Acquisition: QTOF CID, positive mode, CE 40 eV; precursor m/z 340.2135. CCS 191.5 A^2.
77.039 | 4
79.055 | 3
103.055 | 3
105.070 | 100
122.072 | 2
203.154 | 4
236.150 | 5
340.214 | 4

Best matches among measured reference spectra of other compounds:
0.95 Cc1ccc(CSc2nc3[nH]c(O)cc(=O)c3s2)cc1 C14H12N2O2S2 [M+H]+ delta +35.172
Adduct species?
[M+H]+
Formulas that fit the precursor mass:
C19H25N5O (+0.9 ppm), C17H30N3O2P (-4.0 ppm), C16H35ClNO2P (-9.3 ppm), C11H26FN7O4 (+9.4 ppm); 23 CHNOPSFCl formulas within 10 ppm
Which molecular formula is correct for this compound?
C19H25N5O
Annotated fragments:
236.150 C11H18N5O+, 203.154 C13H19N2+, 105.070 C8H9+, 103.055 C8H7+, 79.055 C6H7+, 77.039 C6H5+
Which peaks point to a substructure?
77.039 = phenyl
Structure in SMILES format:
Cc1ccccc1CN1CCN(C(=O)C2CCc3nncn3C2)CC1
